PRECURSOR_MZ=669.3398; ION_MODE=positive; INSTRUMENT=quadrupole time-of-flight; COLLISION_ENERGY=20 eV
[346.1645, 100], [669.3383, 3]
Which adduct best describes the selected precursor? [2M+Na]+. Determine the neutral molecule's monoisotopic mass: 323.1746. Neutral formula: C18H21N5O.
